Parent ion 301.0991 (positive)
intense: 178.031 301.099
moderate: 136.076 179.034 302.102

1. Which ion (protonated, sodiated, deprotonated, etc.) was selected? [M+H]+
2. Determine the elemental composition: C16H13FN2O3
3. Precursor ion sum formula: C16H14FN2O3+
4. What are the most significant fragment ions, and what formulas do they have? 178.031 C9H5FNO2+, 136.076 C8H10NO+
5. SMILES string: O=C1c2ccc(F)cc2C(=O)N1Cc1noc2c1CCCC2
6. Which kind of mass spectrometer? Bruker timsTOF Pro 2
7. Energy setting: 20 eV
8. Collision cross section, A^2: 165.3
